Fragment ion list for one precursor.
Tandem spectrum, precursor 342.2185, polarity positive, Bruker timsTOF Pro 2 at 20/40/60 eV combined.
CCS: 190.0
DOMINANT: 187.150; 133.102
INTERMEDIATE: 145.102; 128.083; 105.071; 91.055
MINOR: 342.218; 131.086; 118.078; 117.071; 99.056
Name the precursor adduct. [M+H]+. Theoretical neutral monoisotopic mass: 341.2103. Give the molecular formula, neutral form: C20H27N3O2. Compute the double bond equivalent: 9. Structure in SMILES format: c1cc(C(C)C)ccc1C1(C(=O)NCc2nnc(CC)o2)CCCC1.
